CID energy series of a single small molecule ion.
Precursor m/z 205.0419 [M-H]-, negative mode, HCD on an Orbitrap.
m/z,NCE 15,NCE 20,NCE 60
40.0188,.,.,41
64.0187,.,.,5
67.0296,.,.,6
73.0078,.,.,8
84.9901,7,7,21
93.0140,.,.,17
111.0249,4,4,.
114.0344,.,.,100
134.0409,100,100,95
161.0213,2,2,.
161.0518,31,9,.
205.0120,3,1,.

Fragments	161.0518 C9H6FN2-; 93.0140 C6H2F-
Formula	C10H7FN2O2
Smiles	O=C(O)c1c(F)cccc1-n1cccn1
